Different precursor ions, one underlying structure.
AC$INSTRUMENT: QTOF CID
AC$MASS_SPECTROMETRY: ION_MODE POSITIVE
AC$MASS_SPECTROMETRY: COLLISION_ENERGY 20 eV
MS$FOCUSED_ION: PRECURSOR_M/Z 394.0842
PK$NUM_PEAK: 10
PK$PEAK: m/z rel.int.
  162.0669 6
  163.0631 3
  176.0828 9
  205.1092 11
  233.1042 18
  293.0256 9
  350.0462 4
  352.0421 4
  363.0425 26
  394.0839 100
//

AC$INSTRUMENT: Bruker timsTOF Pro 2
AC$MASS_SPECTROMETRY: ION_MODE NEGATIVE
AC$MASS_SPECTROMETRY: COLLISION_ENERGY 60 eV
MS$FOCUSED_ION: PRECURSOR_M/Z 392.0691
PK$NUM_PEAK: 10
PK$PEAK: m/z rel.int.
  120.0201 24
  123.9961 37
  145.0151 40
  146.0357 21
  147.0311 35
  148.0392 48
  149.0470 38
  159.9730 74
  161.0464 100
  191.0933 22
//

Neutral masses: 393.0769 from 394.0842 as [M+H]+; 393.0764 from 392.0691 as [M-H]-.
formula: C17H17Cl2N5O2
fragments: from the [M-H]- precursor, 161.0464 C7H5N4O-, 159.9730 C6H4Cl2N-, 149.0470 C6H5N4O-, 145.0151 C6HN4O-, 123.9961 C6H3ClN-
smiles: CCCN(CC(=O)Nc1ccc(Cl)cc1Cl)c1ncnc2onc(C)c12
